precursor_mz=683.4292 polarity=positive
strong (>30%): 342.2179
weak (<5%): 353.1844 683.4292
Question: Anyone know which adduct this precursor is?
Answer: [2M+H]+
Question: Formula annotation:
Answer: C20H27N3O2
Question: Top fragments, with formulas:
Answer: 342.2179 C20H28N3O2+
Question: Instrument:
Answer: Bruker timsTOF Pro 2
Question: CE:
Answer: 20 eV
Question: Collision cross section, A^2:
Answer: 257.8
